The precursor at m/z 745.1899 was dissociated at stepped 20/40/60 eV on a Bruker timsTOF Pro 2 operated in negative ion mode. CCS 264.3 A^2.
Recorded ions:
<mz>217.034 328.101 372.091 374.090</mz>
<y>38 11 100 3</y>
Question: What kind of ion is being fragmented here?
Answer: [2M-H]-
Question: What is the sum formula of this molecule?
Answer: C19H19NO5S
Question: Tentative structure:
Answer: O=C(O)C1CCCN(C(=O)c2ccc(-c3ccc4c(c3)OCCO4)s2)C1
